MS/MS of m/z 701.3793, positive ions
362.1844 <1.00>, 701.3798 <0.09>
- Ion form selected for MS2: [2M+Na]+
- Neutral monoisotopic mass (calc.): 339.1947
- Which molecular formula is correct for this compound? C20H25N3O2
- rdbe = 10
- Which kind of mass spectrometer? Bruker timsTOF Pro 2
- Collision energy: 20 eV
- CCS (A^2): 268.9
